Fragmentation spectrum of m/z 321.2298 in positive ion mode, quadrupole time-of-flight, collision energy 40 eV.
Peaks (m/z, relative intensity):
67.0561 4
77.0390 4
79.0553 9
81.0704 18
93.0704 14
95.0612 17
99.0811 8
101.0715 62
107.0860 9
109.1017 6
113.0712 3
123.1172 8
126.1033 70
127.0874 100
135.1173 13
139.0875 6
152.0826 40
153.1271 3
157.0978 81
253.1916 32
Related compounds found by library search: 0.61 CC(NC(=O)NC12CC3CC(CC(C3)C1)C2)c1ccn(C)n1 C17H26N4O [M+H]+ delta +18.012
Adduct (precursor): [M+H]+
Candidate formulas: C10H28N10S (+1.9 ppm), C17H28N4O2 (+4.1 ppm), C22H28N2 (-8.5 ppm); 12 CHNOPSFCl formulas within 10 ppm
So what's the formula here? C17H28N4O2
Translate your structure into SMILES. O=C(NC1CCOC2(CCCCC2)C1)N(C)CCn1cccn1
Common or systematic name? 3-methyl-1-{1-oxaspiro[5.5]undecan-4-yl}-3-[2-(1H-pyrazol-1-yl)ethyl]urea
